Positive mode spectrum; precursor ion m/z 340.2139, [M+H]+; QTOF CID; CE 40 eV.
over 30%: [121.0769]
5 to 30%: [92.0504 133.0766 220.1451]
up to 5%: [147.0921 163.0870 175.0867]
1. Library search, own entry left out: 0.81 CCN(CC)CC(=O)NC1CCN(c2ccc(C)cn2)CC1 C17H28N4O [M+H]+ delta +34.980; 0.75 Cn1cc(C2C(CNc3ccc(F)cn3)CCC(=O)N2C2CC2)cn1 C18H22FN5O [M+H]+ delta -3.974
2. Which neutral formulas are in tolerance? C19H25N5O (+2.1 ppm), C14H25F4N5 (+5.9 ppm), C16H31F2NO2S (+6.7 ppm); 21 CHNOPSFCl formulas within 10 ppm
3. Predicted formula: C19H25N5O
4. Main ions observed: 220.1451 C12H18N3O+, 175.0867 C10H11N2O+, 163.0870 C9H11N2O+, 133.0766 C8H9N2+, 121.0769 C7H9N2+, 92.0504 C6H6N+
5. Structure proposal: Cc1ccnc(NCC2CCC(=O)N(C3CC3)C2c2cnn(C)c2)c1
